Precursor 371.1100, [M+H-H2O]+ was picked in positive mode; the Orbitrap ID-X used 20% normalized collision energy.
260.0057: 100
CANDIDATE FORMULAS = C15H24Cl2F2N2O3 (+0.2 ppm), C16H24N2O5S2 (+1.6 ppm), C13H17FN6O7 (-2.5 ppm); 78 CHNOPSFCl formulas within 5 ppm
FORMULA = C16H24N2O5S2
FRAGMENTS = 260.0057 C9H10NO4S2+
SMILES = CC(O)CC1CCCN1C(=O)c1sccc1S(=O)(=O)N1CCOCC1
